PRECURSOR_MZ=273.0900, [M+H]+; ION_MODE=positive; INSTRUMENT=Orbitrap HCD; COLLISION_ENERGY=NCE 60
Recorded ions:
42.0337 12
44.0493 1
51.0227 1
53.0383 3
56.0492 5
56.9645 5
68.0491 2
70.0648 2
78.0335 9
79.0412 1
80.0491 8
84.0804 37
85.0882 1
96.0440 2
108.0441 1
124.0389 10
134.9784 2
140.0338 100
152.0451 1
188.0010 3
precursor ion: C11H17N2O4S+
fragments: 124.0389 C6H6NO2+, 84.0804 C5H10N+, 80.0491 C5H6N+, 78.0335 C5H4N+, 56.0492 C3H6N+, 42.0337 C2H4N+
diagnostic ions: 84.0804 = tetrahydropyridinium (piperidine type)
formula: C11H16N2O4S
groups: carboxylic acid, sulfonamide, piperidine
smiles: C1CCCCN1S(=O)(=O)c1cc(C(=O)O)n(C)c1
name: 1-methyl-4-(piperidine-1-sulfonyl)-1H-pyrrole-2-carboxylic acid
